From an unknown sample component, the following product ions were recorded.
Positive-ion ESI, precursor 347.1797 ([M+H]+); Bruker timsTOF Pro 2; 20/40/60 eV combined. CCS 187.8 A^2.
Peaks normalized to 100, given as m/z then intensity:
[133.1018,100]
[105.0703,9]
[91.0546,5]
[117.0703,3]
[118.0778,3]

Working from [M+H]+: M = 347.1797 - 1.0073 = 346.1724 Da.
55 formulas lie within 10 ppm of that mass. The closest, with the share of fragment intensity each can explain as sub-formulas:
C27H22 +0.8 ppm, 100%
C19H23F5 +1.2 ppm, 100%
C19H26N2O2S +2.7 ppm, 100%
Equal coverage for C19H26N2O2S and C27H22 in the MS/MS; the formula we report is C19H26N2O2S (+2.7 ppm, RDBE 8).
Formulas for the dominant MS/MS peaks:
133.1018 C10H13+, loss of C9H14N2O2S
105.0703 C8H9+, loss of C11H18N2O2S
91.0546 C7H7+, loss of C12H20N2O2S; benzyl/tropylium
Q: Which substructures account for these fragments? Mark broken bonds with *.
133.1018 *Cc1cc(C)c(C)cc1C
Final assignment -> N-[3-(1-{[(2,4,5-trimethylphenyl)methyl]amino}ethyl)phenyl]methanesulfonamide, C19H26N2O2S, Cc1cc(C)c(CNC(C)c2cccc(NS(C)(=O)=O)c2)cc1C
Stereochemistry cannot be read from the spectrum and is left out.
